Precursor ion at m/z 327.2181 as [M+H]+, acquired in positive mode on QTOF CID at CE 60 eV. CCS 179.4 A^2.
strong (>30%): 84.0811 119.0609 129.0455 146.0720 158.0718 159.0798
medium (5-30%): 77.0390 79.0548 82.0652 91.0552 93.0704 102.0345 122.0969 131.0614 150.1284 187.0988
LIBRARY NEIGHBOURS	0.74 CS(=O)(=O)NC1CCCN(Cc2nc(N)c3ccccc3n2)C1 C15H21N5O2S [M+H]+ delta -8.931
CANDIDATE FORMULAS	C19H26N4O (+0.5 ppm), C14H26F4N4 (+4.5 ppm), C9H27FN10S (-5.1 ppm), C13H28F2N4O3 (-6.5 ppm), C19H31FOS (+8.8 ppm); 22 CHNOPSFCl formulas within 10 ppm
FORMULA	C19H26N4O
DIAGNOSTIC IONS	77.0390 = phenyl
SMILES	Nc1nc(CN2CCCC2C2CCCCC2O)nc2ccccc12
NAME	2-{1-[(4-aminoquinazolin-2-yl)methyl]pyrrolidin-2-yl}cyclohexan-1-ol
